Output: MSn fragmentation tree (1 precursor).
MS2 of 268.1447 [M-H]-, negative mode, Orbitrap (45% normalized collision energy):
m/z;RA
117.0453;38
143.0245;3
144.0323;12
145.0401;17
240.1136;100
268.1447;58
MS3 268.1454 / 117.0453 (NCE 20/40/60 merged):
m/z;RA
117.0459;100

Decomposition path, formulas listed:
C16H18N3O-, minus C9H13NO gives C7H5N2-
What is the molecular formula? C16H19N3O. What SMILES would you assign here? c12cccnc1c(C(=O)N1CCCC1C1CCC1)c[nH]2.
